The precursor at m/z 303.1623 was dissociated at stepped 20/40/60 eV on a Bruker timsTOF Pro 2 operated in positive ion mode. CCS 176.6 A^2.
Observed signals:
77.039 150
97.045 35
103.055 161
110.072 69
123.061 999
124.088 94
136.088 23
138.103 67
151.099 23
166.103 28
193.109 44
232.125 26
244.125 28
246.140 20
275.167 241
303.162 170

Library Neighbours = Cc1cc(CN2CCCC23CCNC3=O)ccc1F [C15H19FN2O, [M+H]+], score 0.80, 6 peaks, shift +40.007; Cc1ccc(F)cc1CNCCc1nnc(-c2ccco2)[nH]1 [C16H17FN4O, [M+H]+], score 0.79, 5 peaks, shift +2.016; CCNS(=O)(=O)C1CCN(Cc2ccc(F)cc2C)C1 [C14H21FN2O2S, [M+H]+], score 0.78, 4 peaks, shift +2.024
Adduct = [M+H]+
Formula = C16H19FN4O
Fragments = 275.167 C15H20FN4+; 193.109 C9H13N4O+; 123.061 C8H8F+; 97.045 C6H6F+; 77.039 C6H5+
Groups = lactam, tertiary amine, benzene ring, piperazine, pyrazole, aryl fluoride
Smiles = Cn1cc(N2CCN(Cc3cc(F)ccc3C)CC2=O)cn1
